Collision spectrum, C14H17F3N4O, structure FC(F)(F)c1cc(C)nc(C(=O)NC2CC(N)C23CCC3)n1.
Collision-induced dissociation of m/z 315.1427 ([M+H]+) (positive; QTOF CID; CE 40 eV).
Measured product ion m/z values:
Product m/z:
77.039 82.066 91.055 93.070 108.082 110.098 118.066 141.026 161.033 163.049 179.043 188.044 189.028 206.055 253.095 280.106
I(rel):
0.34 0.13 0.31 0.19 0.07 0.06 0.08 0.05 1.00 0.09 0.13 0.12 0.15 0.21 0.07 0.59
Collision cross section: 176.5
